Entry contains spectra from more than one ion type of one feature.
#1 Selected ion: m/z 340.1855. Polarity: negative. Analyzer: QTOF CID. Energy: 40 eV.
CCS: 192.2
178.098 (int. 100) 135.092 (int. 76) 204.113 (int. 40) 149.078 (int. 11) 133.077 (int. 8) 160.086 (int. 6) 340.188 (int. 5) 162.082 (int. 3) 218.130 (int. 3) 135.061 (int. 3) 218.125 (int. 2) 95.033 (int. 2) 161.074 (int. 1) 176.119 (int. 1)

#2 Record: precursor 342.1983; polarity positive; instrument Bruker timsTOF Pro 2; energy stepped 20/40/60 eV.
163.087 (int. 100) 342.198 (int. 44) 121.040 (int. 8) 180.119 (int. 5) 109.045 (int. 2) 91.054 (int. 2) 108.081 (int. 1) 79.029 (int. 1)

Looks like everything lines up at 341.1928 from 340.1855 as [M-H]-; 341.1910 from 342.1983 as [M+H]+ neutral.
1. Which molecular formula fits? C20H24FN3O
2. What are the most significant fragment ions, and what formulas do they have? from the [M-H]- precursor, 178.098 C9H12N3O-, 162.082 C9H10N2O-, 149.078 C10H10F-, 135.092 C8H11N2-, 133.077 C8H9N2-
3. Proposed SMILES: CC1CCc2n[nH]c(C(=O)N3CC(c4ccc(F)cc4)CC3C)c2C1
